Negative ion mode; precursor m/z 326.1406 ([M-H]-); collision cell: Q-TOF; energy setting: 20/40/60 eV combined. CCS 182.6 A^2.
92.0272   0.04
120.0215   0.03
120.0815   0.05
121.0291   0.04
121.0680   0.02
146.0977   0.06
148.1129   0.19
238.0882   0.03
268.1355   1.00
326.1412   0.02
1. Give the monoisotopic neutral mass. 327.1471
2. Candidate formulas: C19H21NO4 (+2.5 ppm), C17H26FNS2 (-3.6 ppm), C9H19F2N7O4 (+3.7 ppm), C9H20ClF2N9 (-6.0 ppm), C14H27F2NOS2 (-7.1 ppm); 39 CHNOPSFCl formulas within 10 ppm
3. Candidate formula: C19H21NO4
4. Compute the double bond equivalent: 10
5. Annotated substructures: carboxylic acid, amide, benzene ring
6. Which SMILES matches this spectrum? CCN(C(=O)c1ccc(OCC(=O)O)cc1)c1cc(C)cc(C)c1
